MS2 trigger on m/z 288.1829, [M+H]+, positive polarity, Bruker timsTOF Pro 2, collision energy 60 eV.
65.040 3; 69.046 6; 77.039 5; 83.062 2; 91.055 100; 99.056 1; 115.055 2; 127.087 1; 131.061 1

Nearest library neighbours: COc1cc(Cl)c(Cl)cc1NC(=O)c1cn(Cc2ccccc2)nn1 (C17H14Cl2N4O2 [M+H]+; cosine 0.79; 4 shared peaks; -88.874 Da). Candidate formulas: C13H26N3O2P (-2.2 ppm), C15H21N5O (+3.5 ppm), C9H23F2N5O3 (-4.4 ppm); 10 CHNOPSFCl formulas within 10 ppm. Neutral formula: C15H21N5O. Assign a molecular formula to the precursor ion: C15H22N5O+. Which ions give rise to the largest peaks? 91.055 C7H7+, 77.039 C6H5+. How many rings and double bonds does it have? 8. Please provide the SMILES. c1(CCCn2nnnc2N2CCCOCC2)ccccc1.
